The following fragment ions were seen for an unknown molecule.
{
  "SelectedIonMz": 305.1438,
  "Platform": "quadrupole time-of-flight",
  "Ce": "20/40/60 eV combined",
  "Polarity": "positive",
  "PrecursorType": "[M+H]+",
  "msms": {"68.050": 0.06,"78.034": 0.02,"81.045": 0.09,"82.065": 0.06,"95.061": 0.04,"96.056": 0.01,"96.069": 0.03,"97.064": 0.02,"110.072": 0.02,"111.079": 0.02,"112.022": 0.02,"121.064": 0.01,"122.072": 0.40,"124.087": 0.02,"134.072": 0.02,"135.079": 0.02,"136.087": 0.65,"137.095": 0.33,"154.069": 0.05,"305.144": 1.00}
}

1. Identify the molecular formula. C15H20N4OS
2. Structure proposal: CC1CCc2c(sc(=O)n2Cc2nnc(C3CC3)n2C)C1
